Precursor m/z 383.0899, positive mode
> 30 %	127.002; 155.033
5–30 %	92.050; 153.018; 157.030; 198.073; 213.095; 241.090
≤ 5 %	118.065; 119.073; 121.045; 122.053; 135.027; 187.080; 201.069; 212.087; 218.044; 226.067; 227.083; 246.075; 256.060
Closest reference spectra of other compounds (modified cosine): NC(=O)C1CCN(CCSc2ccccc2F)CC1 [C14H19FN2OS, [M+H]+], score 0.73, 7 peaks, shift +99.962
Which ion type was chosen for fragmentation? [M+H]+
Formulas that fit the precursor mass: C11H19ClN6O5S (0.0 ppm), C17H19FN2O3S2 (+1.3 ppm), C9H21ClFN4O7P (+1.5 ppm), C14H11N10O2P (+5.8 ppm), C18H16F2O7 (-9.9 ppm); 185 CHNOPSFCl formulas within 10 ppm
Molecular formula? C17H19FN2O3S2
Precursor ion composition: C17H20FN2O3S2+
Peak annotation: 155.033 C8H8FS+; 153.018 C8H6FS+; 127.002 C6H4FS+
Name: N-[3-(dimethylsulfamoyl)phenyl]-2-[(2-fluorophenyl)sulfanyl]propanamide
Translate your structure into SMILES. CC(Sc1ccccc1F)C(=O)Nc1cccc(S(=O)(=O)N(C)C)c1
Which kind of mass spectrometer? Bruker timsTOF Pro 2
Which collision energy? 40 eV
Collision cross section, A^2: 186.4
